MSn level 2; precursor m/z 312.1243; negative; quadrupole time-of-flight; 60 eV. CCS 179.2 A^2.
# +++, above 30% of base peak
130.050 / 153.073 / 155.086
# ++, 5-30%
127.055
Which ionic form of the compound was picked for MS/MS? [M-H]-. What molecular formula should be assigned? C18H19NO4. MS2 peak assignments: 155.086 C12H11-; 130.050 C5H8NO3-; 127.055 C10H7-. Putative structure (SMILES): O=C(O)C1COCCN1C(=O)CCc1ccc2ccccc2c1.
